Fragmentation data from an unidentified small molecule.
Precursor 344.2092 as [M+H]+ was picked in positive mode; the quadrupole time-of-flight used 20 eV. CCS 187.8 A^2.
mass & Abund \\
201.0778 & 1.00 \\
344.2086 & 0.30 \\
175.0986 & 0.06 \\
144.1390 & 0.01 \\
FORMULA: C18H25N5O2
NAME: 1-{1-[(pyridin-2-yl)methyl]-1H-pyrazol-5-yl}-3-(2,2,5,5-tetramethyloxolan-3-yl)urea
SMILES: CC1(C)CC(NC(=O)Nc2ccnn2Cc2ccccn2)C(C)(C)O1
